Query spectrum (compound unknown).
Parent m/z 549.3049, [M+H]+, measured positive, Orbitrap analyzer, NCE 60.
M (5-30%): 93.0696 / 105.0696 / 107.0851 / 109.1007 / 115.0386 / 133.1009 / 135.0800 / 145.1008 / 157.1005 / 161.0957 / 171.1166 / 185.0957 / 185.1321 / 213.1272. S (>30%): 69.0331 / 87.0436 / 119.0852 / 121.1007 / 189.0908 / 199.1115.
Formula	C30H44O9
Smiles	CC(CC(=O)CC(C)(O)C1CC(=O)C2(C)C3=C(C(=O)C(O)C12C)C1(C)CCC(O)C(C)(C)C1CC3O)C(=O)O
Name	20-Hydroxylganoderic acid G
Main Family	Ganodermataceae
